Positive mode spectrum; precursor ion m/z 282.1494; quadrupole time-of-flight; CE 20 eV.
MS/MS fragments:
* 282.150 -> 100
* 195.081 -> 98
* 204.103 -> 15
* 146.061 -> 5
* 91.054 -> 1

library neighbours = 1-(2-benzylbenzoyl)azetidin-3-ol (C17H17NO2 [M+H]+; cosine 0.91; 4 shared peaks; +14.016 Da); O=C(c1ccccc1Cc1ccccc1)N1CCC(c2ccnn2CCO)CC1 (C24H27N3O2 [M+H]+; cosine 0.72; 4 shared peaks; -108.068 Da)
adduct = [M+H]+
formula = C18H19NO2
fragments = 204.103 C12H14NO2+; 195.081 C14H11O+; 146.061 C9H8NO+
rdbe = 10
groups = amide, alcohol, benzene ring
smiles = c1cccc(Cc2ccccc2C(=O)N2CC(CO)C2)c1
